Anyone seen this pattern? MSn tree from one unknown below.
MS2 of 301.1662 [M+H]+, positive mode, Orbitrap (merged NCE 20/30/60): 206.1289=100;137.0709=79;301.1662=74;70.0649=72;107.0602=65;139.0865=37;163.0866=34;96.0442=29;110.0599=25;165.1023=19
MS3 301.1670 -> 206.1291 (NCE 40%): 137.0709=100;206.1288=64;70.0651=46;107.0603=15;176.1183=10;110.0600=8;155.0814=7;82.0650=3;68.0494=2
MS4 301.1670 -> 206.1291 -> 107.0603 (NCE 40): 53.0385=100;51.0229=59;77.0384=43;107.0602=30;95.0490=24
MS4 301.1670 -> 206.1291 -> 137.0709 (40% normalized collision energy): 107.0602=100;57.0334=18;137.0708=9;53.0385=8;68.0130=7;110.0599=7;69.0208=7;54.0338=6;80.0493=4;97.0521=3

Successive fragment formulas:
C16H21N4O2+ -(C5H5NO)-> C11H16N3O+ -(C5H9NO)-> C6H7N2+
C16H21N4O2+ -(C5H5NO)-> C11H16N3O+ -(C4H7N)-> C7H9N2O+
Question: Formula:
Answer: C16H20N4O2
Question: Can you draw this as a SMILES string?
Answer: C1Cc2[nH]nc(CN3CCC(Oc4cccnc4)C3)c2CO1
